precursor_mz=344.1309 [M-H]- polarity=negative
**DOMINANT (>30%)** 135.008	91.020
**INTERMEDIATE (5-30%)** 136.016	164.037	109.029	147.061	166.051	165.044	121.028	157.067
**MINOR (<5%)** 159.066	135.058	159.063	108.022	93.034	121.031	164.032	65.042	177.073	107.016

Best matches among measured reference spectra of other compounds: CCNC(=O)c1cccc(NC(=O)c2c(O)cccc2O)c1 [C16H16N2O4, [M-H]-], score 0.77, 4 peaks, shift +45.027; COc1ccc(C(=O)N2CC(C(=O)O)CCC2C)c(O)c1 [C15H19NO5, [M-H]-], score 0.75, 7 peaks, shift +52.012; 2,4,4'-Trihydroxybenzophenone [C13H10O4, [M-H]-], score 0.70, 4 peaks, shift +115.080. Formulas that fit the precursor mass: C19H20FNO4 (+1.6 ppm), C17H17F2N5O (-5.6 ppm), C11H21F2N3O7 (+9.9 ppm); 61 CHNOPSFCl formulas within 10 ppm. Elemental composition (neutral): C19H20FNO4. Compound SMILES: C(=O)(NCC1(c2ccc(F)cc2)CCOCC1)c1ccc(O)cc1O. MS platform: Bruker timsTOF Pro 2. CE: 60 eV. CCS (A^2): 181.4.
